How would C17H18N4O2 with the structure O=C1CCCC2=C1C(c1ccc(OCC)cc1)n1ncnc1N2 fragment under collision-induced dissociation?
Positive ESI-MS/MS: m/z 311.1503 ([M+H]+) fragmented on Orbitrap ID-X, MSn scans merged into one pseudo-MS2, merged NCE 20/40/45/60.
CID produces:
msms <- data.frame(mzs = c(55.0178, 85.0507, 107.0491, 128.0620, 131.0491, 134.0587, 157.0647, 185.0961, 189.0771, 241.1085, 269.1398, 311.1505),
  intensities = c(7, 6, 3, 14, 4, 4, 43, 23, 57, 6, 25, 100),
  label = c("C3H3O+", "C2H5N4+", "C7H7O+", "C10H8+", "C9H7O+", "C6H6N4+", "C11H9O+", "C13H13O+", "C9H9N4O+", "C13H13N4O+", "C15H17N4O+", "C17H19N4O2+"))
